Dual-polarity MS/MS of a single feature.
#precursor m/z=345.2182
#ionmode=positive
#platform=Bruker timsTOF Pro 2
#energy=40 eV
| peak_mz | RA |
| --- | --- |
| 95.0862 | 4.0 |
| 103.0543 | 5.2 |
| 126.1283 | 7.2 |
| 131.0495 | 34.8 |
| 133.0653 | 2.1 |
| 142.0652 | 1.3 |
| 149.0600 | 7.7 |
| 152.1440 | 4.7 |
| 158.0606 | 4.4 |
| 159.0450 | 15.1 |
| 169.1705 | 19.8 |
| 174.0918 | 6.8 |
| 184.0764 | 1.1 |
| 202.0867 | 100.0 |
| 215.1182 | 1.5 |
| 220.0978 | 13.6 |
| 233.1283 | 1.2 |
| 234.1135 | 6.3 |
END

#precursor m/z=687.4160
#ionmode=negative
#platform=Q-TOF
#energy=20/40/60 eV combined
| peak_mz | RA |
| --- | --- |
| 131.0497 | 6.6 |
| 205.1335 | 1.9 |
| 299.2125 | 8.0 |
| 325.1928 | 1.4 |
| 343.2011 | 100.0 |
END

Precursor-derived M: 344.2109 from 345.2182 as [M+H]+; 344.2116 from 687.4160 as [2M-H]-.
FORMULA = C20H28N2O3
FRAGMENTS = from the [M+H]+ precursor, 220.0978 C12H14NO3+, 202.0867 C12H12NO2+, 169.1705 C10H21N2+, 159.0450 C10H7O2+, 131.0495 C9H7O+
SMILES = CN1CCN(C(=O)CCc2ccccc2C(=O)O)C2(CCCCC2)C1
